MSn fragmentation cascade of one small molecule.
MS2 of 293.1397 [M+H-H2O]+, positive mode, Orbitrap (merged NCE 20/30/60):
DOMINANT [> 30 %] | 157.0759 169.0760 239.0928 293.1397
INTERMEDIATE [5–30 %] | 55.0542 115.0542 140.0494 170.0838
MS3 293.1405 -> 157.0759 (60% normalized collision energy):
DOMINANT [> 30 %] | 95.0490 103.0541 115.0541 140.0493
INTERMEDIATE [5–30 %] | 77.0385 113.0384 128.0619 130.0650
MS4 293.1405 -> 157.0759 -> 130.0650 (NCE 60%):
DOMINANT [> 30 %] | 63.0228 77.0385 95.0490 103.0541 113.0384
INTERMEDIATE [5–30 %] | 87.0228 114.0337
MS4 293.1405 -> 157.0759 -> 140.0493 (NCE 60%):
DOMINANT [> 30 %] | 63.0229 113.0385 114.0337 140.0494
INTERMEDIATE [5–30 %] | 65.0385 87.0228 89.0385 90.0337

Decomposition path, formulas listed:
C17H17N4O+ -(C7H8N2O)-> C10H9N2+ -(CHN)-> C9H8N+
C17H17N4O+ -(C7H8N2O)-> C10H9N2+ -(H3N)-> C10H6N+
{"formula": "C17H18N4O2", "smiles": "OC(c1ccccc1)c1cnn(Cc2nc(CC3CC3)no2)c1"}
